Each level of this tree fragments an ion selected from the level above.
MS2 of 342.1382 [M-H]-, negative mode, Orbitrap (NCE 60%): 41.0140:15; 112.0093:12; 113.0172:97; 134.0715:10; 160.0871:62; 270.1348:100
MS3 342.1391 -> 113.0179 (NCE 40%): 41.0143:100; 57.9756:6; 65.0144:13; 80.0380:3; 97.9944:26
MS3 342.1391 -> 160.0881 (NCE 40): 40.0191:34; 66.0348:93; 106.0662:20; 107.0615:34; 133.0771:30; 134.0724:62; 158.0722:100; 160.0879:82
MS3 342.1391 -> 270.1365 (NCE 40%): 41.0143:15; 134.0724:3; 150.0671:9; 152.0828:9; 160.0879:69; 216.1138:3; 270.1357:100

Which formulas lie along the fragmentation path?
C17H20N5OS- -(C13H15N3O)-> C4H5N2S-
C17H20N5OS- -(C8H10N2OS)-> C9H10N3-
FORMULA	C17H21N5OS
SMILES	Cc1csc(NC(=O)C2CCCN(c3cc4c(nn3)CCC4)C2)n1
